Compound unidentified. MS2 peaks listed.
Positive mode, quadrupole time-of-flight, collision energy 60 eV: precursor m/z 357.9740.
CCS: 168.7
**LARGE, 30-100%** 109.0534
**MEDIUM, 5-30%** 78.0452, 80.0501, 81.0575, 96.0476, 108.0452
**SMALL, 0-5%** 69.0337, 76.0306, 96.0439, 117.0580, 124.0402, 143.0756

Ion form [M+H]+; neutral M computed as 357.9740 - 1.0073 = 356.9667.
The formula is C13H12BrNO4S (-0.9 ppm, RDBE 8).
Interpretation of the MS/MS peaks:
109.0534 C6H7NO+, loss of C7H6BrO3S
108.0452 C6H6NO+, loss of C7H7BrO3S
81.0575 C5H7N+, loss of C8H6BrO4S
80.0501 C5H6N+, loss of C8H7BrO4S
78.0452 C6H6+, loss of C7H7BrNO4S
The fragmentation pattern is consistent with COc1ccc(Br)cc1S(=O)(=O)Nc1cccc(O)c1, formula C13H12BrNO4S.
